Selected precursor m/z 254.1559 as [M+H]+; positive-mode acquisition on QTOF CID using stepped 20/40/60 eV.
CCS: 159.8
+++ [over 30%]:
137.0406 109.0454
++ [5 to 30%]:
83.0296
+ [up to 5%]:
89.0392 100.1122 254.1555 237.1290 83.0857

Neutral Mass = 253.1478
Formula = C14H20FNO2
Groups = amide; alcohol; benzene ring; aryl fluoride
Smiles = Cc1cc(F)ccc1C(=O)NC(CO)CC(C)C
